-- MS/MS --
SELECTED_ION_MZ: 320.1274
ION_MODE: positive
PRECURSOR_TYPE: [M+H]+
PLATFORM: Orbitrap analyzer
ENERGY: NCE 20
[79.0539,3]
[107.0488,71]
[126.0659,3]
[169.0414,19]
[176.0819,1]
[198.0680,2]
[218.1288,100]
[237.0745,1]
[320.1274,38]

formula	C15H18ClN5O
fragments	218.1288 C12H16N3O+, 126.0659 C5H8N3O+, 79.0539 C6H7+
